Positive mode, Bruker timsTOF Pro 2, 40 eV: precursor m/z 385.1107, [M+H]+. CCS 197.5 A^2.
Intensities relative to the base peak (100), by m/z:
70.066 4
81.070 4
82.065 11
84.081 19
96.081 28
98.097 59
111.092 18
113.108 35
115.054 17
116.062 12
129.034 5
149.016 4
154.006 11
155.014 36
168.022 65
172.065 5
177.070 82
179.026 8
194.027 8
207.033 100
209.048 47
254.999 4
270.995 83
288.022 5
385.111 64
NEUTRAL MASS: 384.1023
PRECURSOR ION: C16H22ClN4O3S+
FRAGMENTS: 270.995 C10H8ClN2O3S+, 209.048 C10H10ClN2O+, 98.097 C6H12N+
DIAGNOSTIC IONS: 84.081 = tetrahydropyridinium (piperidine type)
FORMULA: C16H21ClN4O3S
RDBE: 8
GROUPS: methoxy; secondary amine; sulfonamide; benzene ring; piperidine; pyrazole; aryl chloride
SMILES: COc1ccc(Cl)cc1-n1cc(S(=O)(=O)NCC2CCCNC2)cn1
